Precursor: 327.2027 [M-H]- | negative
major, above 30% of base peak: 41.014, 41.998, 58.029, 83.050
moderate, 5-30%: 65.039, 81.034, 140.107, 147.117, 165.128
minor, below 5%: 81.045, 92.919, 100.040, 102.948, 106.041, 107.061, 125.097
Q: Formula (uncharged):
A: C15H28N4O4
Q: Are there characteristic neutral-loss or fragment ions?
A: 41.998 = cyanate
Q: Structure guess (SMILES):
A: CCC(CC)C(NC(C)=O)C1C(N=C(N)N)CC(C(=O)O)C1O
Q: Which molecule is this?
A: Peramivir
Q: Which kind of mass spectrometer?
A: Orbitrap ID-X
Q: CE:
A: NCE 60
